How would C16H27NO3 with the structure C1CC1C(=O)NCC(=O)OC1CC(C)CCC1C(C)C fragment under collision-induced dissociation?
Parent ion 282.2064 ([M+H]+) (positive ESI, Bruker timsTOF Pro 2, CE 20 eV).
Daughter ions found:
- 83.0880/11
- 98.0624/14
- 144.0668/100 C6H10NO3+
- 145.0754/20
CCS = 251.5
